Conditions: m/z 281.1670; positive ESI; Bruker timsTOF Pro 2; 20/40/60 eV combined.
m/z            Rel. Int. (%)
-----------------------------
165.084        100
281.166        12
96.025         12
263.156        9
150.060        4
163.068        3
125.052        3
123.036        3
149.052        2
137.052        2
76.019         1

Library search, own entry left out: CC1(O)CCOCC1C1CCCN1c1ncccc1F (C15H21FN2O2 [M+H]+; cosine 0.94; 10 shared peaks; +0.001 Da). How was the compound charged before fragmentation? [M+H]+. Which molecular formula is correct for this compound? C15H21FN2O2. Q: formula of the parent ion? C15H22FN2O2+. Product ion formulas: 263.156 C15H20FN2O+, 165.084 C9H10FN2+, 96.025 C5H3FN+. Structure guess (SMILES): CC1(O)CCOCC1C1CCCN1c1ccc(F)cn1.
